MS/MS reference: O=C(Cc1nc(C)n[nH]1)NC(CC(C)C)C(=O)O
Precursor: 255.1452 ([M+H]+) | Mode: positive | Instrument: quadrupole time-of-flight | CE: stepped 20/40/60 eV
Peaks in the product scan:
86.0974 / 30 (C5H12N+)
96.0562 / 59 (C4H6N3+)
124.0512 / 54 (C5H6N3O+)
132.1026 / 4 (C6H14NO2+)
142.0618 / 5
191.1299 / 4 (C10H15N4+)
209.1405 / 100 (C10H17N4O+)
255.1458 / 12 (C11H19N4O3+)
